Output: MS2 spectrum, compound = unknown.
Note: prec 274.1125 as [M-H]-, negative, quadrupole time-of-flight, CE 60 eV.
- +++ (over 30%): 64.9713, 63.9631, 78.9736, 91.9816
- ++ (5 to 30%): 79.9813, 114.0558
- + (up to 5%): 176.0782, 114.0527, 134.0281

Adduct [M-H]- -> M = 274.1125 + 1.0073 = 275.1198 Da
We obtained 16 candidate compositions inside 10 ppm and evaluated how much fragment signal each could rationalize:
C11H19FN3O2P -0.4 ppm, 44%
C12H19ClFN3O -1.1 ppm, 16%
C12H21NO4S +2.4 ppm, 99%
C8H20F2N3O3P -4.6 ppm, 19%
C9H20ClF2N3O2 -5.2 ppm, 16%
Fragment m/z 64.9713 (HO2S-) is derivable from C12H21NO4S only; C11H19FN3O2P lacks the atoms for it.
The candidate C12H21NO4S wins on explained fragment intensity; error +2.4 ppm, RDBE 3.
My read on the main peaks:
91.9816 CH2NO2S-, loss of C11H18O2
79.9813 H2NO2S-, loss of C12H18O2
78.9736 HNO2S-, loss of C12H19O2
64.9713 HO2S-, loss of C12H19NO2
63.9631 O2S-, loss of C12H20NO2
Everything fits O=C(O)C1CCN(S(=O)(=O)CC2CCCCC2)C1, a C12H21NO4S molecule.
